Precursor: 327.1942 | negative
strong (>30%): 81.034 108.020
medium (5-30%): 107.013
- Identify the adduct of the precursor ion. [M-H]-
- Elemental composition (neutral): C17H24N6O
- Ion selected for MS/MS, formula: C17H23N6O-
- Molecule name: 1-(1-cyclopentyl-1H-pyrazol-4-yl)-3-[1-(1-cyclopropylethyl)-1H-pyrazol-4-yl]urea
- Deduced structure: CC(C1CC1)n1cc(NC(=O)Nc2cnn(C3CCCC3)c2)cn1
- Instrument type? Bruker timsTOF Pro 2
- Which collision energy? 60 eV
- CCS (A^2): 195.8
